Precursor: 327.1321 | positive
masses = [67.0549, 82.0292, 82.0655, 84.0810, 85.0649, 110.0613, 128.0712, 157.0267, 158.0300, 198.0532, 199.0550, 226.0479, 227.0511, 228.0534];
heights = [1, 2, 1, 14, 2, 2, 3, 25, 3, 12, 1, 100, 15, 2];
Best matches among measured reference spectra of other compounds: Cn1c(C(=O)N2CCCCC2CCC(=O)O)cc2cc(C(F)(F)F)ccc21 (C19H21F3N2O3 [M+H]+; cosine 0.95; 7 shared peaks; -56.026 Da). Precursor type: [M+H]+. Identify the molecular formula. C16H17F3N2O2. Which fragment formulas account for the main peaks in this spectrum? 226.0479 C11H7F3NO+, 198.0532 C10H7F3N+, 128.0712 C6H10NO2+, 84.0810 C5H10N+. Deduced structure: Cn1c(C(=O)N2CCCC(O)C2)cc2cc(C(F)(F)F)ccc21. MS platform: Bruker timsTOF Pro 2. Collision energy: 40 eV. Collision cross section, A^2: 173.7.
